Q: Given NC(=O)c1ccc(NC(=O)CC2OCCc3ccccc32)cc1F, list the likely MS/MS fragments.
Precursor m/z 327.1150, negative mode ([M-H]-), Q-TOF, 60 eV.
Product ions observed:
90.035 (13, C6H4N-), 92.013 (20), 110.040 (100, C6H5FN-), 121.030 (2), 135.037 (13, C7H4FN2-), 150.036 (4, C8H5FNO-), 153.046 (39), 175.026 (2), 175.031 (5, C9H4FN2O-), 193.042 (5, C9H6FN2O2-)
Collision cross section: 200.2
